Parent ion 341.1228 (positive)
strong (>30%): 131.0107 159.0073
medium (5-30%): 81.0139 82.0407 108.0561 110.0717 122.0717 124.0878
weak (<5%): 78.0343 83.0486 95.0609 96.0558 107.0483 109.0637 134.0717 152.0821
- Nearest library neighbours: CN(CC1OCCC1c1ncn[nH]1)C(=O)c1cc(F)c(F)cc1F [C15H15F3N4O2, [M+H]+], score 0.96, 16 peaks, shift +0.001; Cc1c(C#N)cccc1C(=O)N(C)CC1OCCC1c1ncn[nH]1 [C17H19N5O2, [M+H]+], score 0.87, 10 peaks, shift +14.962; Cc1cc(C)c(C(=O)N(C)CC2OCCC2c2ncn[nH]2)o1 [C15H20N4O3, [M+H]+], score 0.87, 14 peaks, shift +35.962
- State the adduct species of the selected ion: [M+H]+
- Write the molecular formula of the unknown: C15H15F3N4O2
- Fragment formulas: 131.0107 C6H2F3+; 122.0717 C6H8N3+; 110.0717 C5H8N3+; 108.0561 C5H6N3+; 96.0558 C4H6N3+
- Give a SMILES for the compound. CN(CC1OCCC1c1ncn[nH]1)C(=O)c1ccc(F)c(F)c1F
- Instrument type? Bruker timsTOF Pro 2
- CE: 60 eV
- Collision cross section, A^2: 173.8
